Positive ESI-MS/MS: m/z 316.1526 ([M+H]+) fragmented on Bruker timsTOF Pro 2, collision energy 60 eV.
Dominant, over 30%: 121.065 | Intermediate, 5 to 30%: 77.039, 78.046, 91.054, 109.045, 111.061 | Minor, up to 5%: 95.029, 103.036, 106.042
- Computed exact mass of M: 315.1446
- What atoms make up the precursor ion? C16H21F3NO2+
- Which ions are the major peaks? 121.065 C8H9O+, 109.045 C7H6F+, 91.054 C7H7+
- Which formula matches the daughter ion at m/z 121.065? C8H9O+
- Precursor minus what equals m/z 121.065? C8H12F3NO
- What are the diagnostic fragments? 121.065 = methoxybenzyl; 91.054 = benzyl/tropylium; 77.039 = phenyl
- Formula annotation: C16H20F3NO2
- In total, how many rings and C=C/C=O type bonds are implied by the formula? 6
- Which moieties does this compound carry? amide; methoxy; benzene ring; trifluoromethyl
- Resolved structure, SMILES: COc1ccc(CC(=O)NC2CCCCC2C(F)(F)F)cc1
- What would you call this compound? 2-(4-methoxyphenyl)-N-[2-(trifluoromethyl)cyclohexyl]acetamide
